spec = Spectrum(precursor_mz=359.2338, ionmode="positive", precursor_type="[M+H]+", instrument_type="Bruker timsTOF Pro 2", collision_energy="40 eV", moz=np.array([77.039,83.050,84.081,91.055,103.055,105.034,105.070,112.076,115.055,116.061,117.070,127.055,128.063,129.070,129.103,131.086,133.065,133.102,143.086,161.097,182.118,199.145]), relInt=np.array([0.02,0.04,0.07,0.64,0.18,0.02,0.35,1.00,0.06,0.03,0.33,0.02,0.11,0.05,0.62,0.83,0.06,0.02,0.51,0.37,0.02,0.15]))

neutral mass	358.2256
candidate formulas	C12H32FN6O3P (+2.1 ppm), C21H30N2O3 (+2.5 ppm), C18H34ClF3O (+4.2 ppm), C19H27FN6 (-4.5 ppm), C16H31ClN6O (+4.8 ppm); 29 CHNOPSFCl formulas within 10 ppm
formula	C21H30N2O3
fragments	143.086 C11H11+, 131.086 C10H11+, 129.103 C6H13N2O+, 112.076 C6H10NO+, 91.055 C7H7+
diagnostic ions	84.081 = tetrahydropyridinium (piperidine type)
smiles	CC(C)C(=O)N1CCC(C(=O)NC2(c3ccccc3)CCOCC2)CC1
name	1-(2-methylpropanoyl)-N-(4-phenyloxan-4-yl)piperidine-4-carboxamide
